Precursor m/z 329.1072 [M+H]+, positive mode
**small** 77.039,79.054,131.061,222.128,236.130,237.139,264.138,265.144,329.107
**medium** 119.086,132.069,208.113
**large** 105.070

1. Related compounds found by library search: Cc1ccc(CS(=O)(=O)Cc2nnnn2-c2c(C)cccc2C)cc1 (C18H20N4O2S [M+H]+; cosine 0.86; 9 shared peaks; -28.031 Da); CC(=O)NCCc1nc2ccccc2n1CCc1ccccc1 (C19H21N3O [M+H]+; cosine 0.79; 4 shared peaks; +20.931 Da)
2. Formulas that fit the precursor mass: C16H22ClO3P (+1.3 ppm), C16H16N4O2S (+1.6 ppm), C16H21FO2S2 (+9.8 ppm); 72 CHNOPSFCl formulas within 10 ppm
3. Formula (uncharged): C16H16N4O2S
4. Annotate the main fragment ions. 105.070 C8H9+
5. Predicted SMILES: Cc1ccc(CS(=O)(=O)Cc2nnnn2-c2ccccc2)cc1
6. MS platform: Bruker timsTOF Pro 2
7. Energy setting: 20 eV
8. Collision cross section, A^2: 168.3
